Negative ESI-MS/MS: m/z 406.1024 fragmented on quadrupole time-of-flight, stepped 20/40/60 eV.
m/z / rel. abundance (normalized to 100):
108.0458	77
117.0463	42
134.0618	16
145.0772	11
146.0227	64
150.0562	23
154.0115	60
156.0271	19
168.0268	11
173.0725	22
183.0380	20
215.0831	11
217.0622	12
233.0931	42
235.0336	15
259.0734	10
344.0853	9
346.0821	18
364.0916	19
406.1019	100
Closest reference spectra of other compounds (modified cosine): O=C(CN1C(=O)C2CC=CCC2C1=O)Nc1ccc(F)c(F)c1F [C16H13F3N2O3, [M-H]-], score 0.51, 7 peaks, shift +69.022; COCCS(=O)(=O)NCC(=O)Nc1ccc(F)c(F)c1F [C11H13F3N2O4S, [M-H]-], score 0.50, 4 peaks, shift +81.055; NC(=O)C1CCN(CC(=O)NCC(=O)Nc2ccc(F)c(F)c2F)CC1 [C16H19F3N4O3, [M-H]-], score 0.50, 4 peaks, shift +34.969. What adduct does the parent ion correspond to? [M-H]-. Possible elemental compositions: C19H16F3N3O4 (+0.9 ppm), C15H21ClF2N5O2P (+1.8 ppm), C10H24ClFN7O3PS (+6.2 ppm); 176 CHNOPSFCl formulas within 10 ppm. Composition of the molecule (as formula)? C19H16F3N3O4. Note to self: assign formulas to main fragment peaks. 154.0115 C7H2F2NO-; 146.0227 C6H3F3N-; 108.0458 C6H6NO-. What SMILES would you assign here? CC(=O)N1CC(C(=O)NCC(=O)Nc2ccc(F)c(F)c2F)Oc2ccccc21.
